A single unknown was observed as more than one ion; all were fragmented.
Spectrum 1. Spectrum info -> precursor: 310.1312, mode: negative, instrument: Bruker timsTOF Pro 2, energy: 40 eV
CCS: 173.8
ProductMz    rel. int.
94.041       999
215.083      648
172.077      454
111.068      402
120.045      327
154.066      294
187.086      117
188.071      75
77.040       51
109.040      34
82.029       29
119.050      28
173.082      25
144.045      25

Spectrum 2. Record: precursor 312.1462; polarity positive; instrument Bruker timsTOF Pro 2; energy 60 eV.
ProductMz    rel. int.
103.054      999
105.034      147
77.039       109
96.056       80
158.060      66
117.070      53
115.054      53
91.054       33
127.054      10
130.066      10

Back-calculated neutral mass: 311.1385 from 310.1312 as [M-H]-, 311.1389 from 312.1462 as [M+H]+.
Formula: C16H17N5O2
Fragments: from the [M-H]- precursor, 215.083 C12H11N2O2-, 172.077 C11H10NO-, 154.066 C11H8N-, 111.068 C4H7N4-, 94.041 C4H4N3-
Smiles: CC(NC(=O)CCc1ncc(-c2ccccc2)o1)c1nc[nH]n1
